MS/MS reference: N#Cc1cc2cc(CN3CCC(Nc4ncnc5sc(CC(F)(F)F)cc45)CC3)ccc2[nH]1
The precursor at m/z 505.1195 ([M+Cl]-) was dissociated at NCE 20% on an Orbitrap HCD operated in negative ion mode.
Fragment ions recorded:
strong (30-100%): 469.1407; 449.1355; 429.1295
